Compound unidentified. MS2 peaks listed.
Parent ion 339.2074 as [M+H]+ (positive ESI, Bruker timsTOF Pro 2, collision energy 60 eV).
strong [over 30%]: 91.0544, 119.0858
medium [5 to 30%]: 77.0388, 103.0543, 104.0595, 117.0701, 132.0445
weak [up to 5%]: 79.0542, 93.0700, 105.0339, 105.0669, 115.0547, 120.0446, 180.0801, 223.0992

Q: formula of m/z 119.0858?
C9H11+
Identify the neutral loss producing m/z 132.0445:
C13H21NO
Assigned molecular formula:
C21H26N2O2
Chemical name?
1-(2-{[(2,5-dimethylphenyl)methyl]amino}benzoyl)piperidin-3-ol
Proposed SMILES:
Cc1ccc(C)c(CNc2ccccc2C(=O)N2CCCC(O)C2)c1
